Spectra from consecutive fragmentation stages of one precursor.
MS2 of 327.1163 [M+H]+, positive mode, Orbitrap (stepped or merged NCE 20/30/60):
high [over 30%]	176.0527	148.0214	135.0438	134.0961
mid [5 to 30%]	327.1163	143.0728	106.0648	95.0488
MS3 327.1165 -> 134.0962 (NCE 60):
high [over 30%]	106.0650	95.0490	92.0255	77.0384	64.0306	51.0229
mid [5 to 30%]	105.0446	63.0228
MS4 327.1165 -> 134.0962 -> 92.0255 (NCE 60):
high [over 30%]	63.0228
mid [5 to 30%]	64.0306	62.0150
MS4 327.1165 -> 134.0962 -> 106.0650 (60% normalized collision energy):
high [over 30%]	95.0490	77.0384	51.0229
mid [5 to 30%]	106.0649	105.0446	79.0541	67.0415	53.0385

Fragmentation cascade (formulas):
C18H19N2O2S+ -(C9H7NO2S)-> C9H12N+ -(C2H4)-> C7H8N+
FORMULA	C18H18N2O2S
NAME	N-(3,4-dihydro-1(2H)-quinolinylcarbonothioyl)-2-methoxybenzamide
SMILES	c1cccc2c1N(C(=S)NC(=O)c1ccccc1OC)CCC2
